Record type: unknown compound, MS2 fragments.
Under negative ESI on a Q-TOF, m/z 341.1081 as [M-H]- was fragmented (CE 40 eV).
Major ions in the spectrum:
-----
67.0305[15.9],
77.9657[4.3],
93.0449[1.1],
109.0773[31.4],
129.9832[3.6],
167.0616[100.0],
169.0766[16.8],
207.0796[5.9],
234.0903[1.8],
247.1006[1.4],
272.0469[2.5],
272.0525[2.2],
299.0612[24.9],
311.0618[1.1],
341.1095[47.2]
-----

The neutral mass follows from [M-H]- as 341.1081 + 1.0073 = 342.1154 Da.
Formula: C17H18N4O2S, +1.0 ppm, RDBE 11 (one of 78 candidates at 10 ppm).
Can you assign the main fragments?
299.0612 C14H11N4O2S-, loss of propene (C3H6)
167.0616 C11H7N2-, loss of C6H10N2O2S
129.9832 C3H2N2O2S-, loss of C14H15N2
109.0773 C6H9N2-, loss of C11H8N2O2S
77.9657 NO2S-, loss of C17H17N3
67.0305 C3H3N2-, loss of C14H14N2O2S
Substructure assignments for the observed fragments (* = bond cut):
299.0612 *n1cc(S(=O)(=O)Nc2ccc(-c3ccccc3)cn2)cn1
167.0616 *Nc1ccc(-c2ccccc2)cn1
129.9832 *n1cc(S(*)(=O)=O)cn1
109.0773 *c1cnn(C(C)C)c1
Structure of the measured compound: N-(5-phenylpyridin-2-yl)-1-(propan-2-yl)-1H-pyrazole-4-sulfonamide, C17H18N4O2S, CC(C)n1cc(S(=O)(=O)Nc2ccc(-c3ccccc3)cn2)cn1.
